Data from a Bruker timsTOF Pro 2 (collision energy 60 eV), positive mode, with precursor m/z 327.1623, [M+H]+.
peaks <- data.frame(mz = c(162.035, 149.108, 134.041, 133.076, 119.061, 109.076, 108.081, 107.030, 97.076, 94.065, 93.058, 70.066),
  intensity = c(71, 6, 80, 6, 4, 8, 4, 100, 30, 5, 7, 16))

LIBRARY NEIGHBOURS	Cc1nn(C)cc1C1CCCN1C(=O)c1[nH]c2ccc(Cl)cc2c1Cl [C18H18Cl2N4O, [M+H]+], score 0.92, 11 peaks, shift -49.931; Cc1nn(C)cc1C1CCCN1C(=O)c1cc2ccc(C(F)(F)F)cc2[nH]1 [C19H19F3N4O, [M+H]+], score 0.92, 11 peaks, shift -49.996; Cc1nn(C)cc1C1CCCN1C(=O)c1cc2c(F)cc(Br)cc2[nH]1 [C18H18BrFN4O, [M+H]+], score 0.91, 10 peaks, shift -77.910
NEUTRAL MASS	326.1543
FORMULA	C18H19FN4O
SMILES	Cc1nn(C)cc1C1CCCN1C(=O)c1cc2cc(F)ccc2[nH]1
